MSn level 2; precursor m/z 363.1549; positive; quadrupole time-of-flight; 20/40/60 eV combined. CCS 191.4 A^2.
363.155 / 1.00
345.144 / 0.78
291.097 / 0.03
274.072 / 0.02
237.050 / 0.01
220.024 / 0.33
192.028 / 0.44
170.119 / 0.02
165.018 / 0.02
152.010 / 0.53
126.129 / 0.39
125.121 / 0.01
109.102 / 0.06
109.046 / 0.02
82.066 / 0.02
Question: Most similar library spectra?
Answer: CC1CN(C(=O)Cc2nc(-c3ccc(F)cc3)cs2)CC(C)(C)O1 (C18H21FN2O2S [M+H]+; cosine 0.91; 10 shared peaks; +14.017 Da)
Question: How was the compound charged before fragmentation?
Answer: [M+H]+
Question: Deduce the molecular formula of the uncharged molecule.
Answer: C19H23FN2O2S
Question: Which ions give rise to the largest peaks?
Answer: 345.144 C19H22FN2OS+; 192.028 C10H7FNS+; 126.129 C8H16N+
Question: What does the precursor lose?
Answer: H2O (water) to 345.144
Question: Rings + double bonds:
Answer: 9
Question: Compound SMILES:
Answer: CC1(C)CN(C(=O)Cc2nc(-c3ccc(F)cc3)cs2)CC(C)(C)O1
